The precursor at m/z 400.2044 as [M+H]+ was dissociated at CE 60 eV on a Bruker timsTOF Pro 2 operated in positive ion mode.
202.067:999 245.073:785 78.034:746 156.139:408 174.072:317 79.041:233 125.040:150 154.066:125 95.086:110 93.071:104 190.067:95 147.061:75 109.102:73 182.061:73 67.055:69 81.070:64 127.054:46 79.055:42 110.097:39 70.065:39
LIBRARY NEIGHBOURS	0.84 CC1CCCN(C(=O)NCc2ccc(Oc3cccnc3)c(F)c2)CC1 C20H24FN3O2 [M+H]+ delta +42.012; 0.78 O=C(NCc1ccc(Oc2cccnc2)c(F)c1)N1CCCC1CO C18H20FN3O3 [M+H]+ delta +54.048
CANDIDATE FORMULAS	C13H31FN7O2PS (-2.6 ppm), C22H26FN3O3 (+3.3 ppm), C16H35Cl2N5S (-4.8 ppm), C17H26F5N3O2 (+6.5 ppm), C12H30FN9OS2 (-6.9 ppm); 78 CHNOPSFCl formulas within 10 ppm
FORMULA	C22H26FN3O3
PRECURSOR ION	C22H27FN3O3+
FRAGMENTS	245.073 C13H10FN2O2+; 202.067 C12H9FNO+; 78.034 C5H4N+
RDBE	11
GROUPS	urea, benzene ring, pyridine, pyrrolidine, aryl fluoride
SMILES	O=C(NCc1ccc(Oc2cccnc2)c(F)c1)N1CCC(C2CCOCC2)C1
